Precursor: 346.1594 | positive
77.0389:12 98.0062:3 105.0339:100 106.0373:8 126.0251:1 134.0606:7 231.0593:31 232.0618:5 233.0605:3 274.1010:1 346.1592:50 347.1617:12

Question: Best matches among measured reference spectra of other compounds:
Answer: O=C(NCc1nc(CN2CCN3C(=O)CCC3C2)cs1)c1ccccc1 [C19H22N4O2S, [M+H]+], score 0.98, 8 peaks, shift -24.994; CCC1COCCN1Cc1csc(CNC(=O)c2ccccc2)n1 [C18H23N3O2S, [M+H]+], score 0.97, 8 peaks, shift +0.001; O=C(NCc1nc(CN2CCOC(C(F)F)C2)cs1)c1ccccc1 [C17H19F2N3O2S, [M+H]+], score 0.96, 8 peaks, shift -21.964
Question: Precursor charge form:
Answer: [M+H]+
Question: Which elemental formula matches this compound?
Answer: C18H23N3O2S
Question: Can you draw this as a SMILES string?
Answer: C1OCCC1CN(C)Cc1csc(CNC(=O)c2ccccc2)n1
Question: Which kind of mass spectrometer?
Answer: Bruker timsTOF Pro 2
Question: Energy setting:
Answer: 20/40/60 eV combined
Question: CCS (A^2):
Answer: 180.2
